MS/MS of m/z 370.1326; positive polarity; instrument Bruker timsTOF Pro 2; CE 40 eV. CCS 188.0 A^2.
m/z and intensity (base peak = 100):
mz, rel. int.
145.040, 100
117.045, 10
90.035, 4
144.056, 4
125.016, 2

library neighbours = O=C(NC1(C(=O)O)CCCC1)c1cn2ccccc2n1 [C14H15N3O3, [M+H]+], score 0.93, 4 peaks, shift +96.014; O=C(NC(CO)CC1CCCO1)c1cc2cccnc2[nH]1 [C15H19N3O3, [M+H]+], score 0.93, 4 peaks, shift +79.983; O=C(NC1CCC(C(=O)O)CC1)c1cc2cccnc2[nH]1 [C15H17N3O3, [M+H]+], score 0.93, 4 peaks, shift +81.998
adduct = [M+H]+
formula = C20H20ClN3O2
fragments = 145.040 C8H5N2O+; 144.056 C8H6N3+; 117.045 C7H5N2+
rdbe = 12
smiles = O=C(NCC1(c2ccc(Cl)cc2)CCOCC1)c1cccc2cn[nH]c12
